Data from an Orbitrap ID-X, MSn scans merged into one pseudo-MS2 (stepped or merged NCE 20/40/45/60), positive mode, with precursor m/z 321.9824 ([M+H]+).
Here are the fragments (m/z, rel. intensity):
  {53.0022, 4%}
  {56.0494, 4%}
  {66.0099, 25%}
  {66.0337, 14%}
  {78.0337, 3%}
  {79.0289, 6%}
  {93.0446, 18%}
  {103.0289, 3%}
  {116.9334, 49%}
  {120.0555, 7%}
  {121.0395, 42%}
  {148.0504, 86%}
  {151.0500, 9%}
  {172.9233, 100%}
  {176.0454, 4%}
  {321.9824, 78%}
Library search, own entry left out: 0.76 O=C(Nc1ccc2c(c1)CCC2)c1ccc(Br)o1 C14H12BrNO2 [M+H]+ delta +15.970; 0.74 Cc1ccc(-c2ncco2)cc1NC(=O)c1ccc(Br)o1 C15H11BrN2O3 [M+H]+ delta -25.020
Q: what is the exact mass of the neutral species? 320.9749
Identify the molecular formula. C12H8BrN3O3
What's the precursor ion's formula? C12H9BrN3O3+
Functional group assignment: amide; benzene ring; furan; imidazole; aryl bromide
Annotation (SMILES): O=C(Nc1ccc2[nH]c(=O)[nH]c2c1)c1ccc(Br)o1
What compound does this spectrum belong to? 5-bromo-N-(2-oxo-1,3-dihydrobenzimidazol-5-yl)furan-2-carboxamide
